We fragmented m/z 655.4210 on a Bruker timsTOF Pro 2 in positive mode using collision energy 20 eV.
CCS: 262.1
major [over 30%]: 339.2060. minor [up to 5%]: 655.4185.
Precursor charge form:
[2M+Na]+
Exact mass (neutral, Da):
316.2151
So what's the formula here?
C19H28N2O2
Q: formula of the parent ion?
C38H56N4NaO4+
